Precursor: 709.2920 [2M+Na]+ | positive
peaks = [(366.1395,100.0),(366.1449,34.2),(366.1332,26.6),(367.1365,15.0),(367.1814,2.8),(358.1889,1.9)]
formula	C16H20F3N3O2
instrument	Bruker timsTOF Pro 2
collision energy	20 eV
ccs	250.2
